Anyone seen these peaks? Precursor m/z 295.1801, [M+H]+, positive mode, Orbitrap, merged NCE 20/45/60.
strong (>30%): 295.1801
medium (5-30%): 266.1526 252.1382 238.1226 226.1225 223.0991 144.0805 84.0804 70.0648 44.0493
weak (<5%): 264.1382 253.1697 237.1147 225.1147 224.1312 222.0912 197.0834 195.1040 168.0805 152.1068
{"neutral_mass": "294.1732", "precursor_ion": "C19H23N2O+", "fragments": "266.1526 C18H20NO+; 238.1226 C16H16NO+; 226.1225 C15H16NO+; 223.0991 C15H13NO+; 144.0805 C10H10N+; 84.0804 C5H10N+; 70.0648 C4H8N+; 44.0493 C2H6N+", "diagnostic_ions": "84.0804 = tetrahydropyridinium (piperidine type)", "formula": "C19H22N2O", "name": "eburnamonine", "smiles": "CCC12CCCN3CCc4c(n(c5ccccc45)C(=O)C1)C32", "main_family": "Apocynaceae"}
